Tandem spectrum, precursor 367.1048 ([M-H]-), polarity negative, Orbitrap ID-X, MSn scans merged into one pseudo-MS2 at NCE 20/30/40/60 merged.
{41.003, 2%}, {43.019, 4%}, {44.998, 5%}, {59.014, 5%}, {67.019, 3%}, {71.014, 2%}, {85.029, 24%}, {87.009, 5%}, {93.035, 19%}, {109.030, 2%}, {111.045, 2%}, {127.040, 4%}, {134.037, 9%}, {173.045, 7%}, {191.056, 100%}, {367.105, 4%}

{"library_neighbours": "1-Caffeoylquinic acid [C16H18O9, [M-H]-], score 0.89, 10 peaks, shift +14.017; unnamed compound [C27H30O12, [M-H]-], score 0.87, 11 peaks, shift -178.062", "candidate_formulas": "C8H20ClF3N8OS (-0.2 ppm), C21H21ClN2S (+1.8 ppm), C14H20F3N2O4P (+2.2 ppm), C17H20O9 (+3.7 ppm), C11H13FN10O4 (+4.2 ppm); 61 CHNOPSFCl formulas within 5 ppm", "formula": "C17H20O9", "rdbe": "8", "smiles": "COc1cc(C=CC(=O)OC2CC(O)(C(=O)O)CC(O)C2O)ccc1O", "name": "3-Feruloylquinic acid"}
